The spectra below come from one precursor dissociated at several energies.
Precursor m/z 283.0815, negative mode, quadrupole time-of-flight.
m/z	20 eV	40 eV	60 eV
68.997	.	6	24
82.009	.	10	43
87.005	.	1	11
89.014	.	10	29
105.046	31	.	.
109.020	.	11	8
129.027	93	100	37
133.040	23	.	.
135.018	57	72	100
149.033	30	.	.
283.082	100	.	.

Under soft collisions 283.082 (C12H10F3N4O-) leads; under hard collisions 135.018 (C4H2F3N2-) leads.
Name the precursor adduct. [M-H]-. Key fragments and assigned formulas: 149.033 C5H4F3N2-; 135.018 C4H2F3N2-; 133.040 C7H5N2O-; 129.027 C5H3F2N2-; 109.020 C5H2FN2-; 105.046 C6H5N2-; 89.014 C5HN2-; 68.997 CF3-. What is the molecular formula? C12H11F3N4O. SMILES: O=C(Cn1ccc(C(F)(F)F)n1)NCc1cccnc1.
